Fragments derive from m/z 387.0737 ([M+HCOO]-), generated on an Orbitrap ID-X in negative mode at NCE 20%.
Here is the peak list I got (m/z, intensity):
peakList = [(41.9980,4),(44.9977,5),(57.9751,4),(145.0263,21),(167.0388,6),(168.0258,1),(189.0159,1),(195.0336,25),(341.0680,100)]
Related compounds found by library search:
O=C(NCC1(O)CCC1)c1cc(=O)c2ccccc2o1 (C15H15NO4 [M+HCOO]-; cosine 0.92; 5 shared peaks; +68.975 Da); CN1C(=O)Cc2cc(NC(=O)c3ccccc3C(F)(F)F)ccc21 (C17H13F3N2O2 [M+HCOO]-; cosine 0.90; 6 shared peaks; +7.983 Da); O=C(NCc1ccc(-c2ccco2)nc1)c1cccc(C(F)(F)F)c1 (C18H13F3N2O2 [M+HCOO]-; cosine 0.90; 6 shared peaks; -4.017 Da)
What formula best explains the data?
C14H13F3N4OS
Give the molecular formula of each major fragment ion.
341.0680 C14H12F3N4OS-; 145.0263 C7H4F3-; 41.9980 CNO-
Diagnostic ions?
41.9980 = cyanate
Inferred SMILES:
c1cccc(C(F)(F)F)c1C(=O)NC1CN(c2nnc(C)s2)C1
What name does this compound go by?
N-[1-(5-Methyl-1,3,4-thiadiazol-2-yl)azetidin-3-yl]-2-(trifluoromethyl)benzamide
